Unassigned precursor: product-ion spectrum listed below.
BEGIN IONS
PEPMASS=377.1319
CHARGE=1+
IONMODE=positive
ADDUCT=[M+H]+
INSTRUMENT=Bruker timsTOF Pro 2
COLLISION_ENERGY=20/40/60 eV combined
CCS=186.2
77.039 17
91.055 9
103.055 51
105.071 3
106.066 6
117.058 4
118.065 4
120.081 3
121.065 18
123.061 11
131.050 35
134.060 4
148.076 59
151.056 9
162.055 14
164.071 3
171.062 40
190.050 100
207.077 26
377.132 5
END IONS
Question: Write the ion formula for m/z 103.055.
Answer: C8H7+
Question: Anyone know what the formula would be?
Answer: C19H18F2N2O4
Question: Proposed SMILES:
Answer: c1cccc(OC(F)F)c1C(C)NC(=O)c1cccc(N2CCOC2=O)c1
